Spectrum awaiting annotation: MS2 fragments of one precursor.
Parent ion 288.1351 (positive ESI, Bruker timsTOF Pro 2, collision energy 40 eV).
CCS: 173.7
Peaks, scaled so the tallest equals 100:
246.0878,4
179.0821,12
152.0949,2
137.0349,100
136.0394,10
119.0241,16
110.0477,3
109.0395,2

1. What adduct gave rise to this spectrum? [M+H]+
2. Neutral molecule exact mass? 287.1270
3. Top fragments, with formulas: 179.0821 C9H11N2O2+, 137.0349 C6H5N2O2+, 119.0241 C6H3N2O+
4. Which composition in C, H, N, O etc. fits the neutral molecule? C15H17N3O3
5. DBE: 9
6. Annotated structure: CCCn1cc(NC(=O)c2cc(C3CC3)on2)ccc1=O
